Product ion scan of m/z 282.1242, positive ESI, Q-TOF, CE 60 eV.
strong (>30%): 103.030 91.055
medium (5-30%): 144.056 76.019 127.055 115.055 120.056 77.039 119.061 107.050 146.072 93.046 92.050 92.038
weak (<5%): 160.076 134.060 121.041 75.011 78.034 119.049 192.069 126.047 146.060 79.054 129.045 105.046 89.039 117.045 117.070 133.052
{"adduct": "[M+H]+", "candidate_formulas": "C7H17FN7O2P (+1.4 ppm), C16H15N3O2 (+1.8 ppm), C14H20NO3P (-4.1 ppm), C9H12FN9O (+7.3 ppm), C11H21FNO4P (-8.2 ppm); 21 CHNOPSFCl formulas within 10 ppm", "formula": "C16H15N3O2", "diagnostic_ions": "91.055 = benzyl/tropylium; 77.039 = phenyl", "smiles": "N#Cc1cccc(N2CCOC(c3cccc(O)c3)C2)n1"}
